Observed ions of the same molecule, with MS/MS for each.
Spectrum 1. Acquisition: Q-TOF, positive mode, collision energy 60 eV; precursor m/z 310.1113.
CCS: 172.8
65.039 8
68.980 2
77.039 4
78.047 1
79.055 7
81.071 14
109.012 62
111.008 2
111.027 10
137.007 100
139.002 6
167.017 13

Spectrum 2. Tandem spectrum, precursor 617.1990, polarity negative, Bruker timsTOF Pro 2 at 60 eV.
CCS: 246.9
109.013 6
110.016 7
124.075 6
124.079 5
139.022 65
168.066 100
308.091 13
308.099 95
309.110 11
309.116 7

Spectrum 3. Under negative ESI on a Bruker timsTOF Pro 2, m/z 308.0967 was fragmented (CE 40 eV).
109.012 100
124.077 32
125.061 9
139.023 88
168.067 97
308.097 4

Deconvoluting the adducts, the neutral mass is 309.1040 from 310.1113 as [M+H]+; 309.1031 from 617.1990 as [2M-H]-; 309.1040 from 308.0967 as [M-H]-.
Q: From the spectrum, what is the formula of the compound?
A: C15H19NO4S
Q: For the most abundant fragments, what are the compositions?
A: from the [M-H]- precursor, 168.067 C8H10NO3-, 139.023 C7H7OS-, 125.061 C7H9O2-, 124.077 C7H10NO-, 109.012 C6H5S-
Q: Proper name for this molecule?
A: 4-{4H,6H,7H-thieno[3,2-c]pyran-2-amido}cyclohexane-1-carboxylic acid
Q: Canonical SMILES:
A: O=C(NC1CCC(C(=O)O)CC1)c1cc2c(s1)CCOC2
